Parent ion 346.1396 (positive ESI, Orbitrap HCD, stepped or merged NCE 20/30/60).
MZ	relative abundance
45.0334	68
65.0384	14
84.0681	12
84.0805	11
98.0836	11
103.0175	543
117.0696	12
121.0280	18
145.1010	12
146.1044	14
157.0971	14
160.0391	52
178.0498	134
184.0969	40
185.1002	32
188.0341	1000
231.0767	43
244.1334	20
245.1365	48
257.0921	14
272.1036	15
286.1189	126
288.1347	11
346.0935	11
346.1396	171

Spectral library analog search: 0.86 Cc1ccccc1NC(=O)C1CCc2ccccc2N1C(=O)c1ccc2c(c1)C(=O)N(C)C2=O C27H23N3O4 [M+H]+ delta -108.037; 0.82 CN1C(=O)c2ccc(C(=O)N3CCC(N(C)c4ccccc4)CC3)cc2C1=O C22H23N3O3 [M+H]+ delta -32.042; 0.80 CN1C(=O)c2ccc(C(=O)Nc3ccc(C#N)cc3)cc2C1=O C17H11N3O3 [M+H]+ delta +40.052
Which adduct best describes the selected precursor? [M+H]+
Neutral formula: C17H19N3O5
Connectivity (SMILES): COCC(=O)N1CCN(C(=O)c2ccc3c(c2)C(=O)N(C)C3=O)CC1
